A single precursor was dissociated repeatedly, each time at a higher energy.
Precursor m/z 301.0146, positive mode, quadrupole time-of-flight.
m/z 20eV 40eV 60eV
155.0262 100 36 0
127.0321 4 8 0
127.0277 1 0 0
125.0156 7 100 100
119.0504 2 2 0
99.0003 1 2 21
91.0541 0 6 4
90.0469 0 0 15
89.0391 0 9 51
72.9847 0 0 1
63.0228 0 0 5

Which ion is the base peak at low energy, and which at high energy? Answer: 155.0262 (C8H8ClO+) and 125.0156 (C7H6Cl+), respectively.
1. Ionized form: [M+H]+
2. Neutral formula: C12H10Cl2N2O3
3. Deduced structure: COc1cccc(Cl)c1Cn1cc(Cl)c(=O)[nH]c1=O
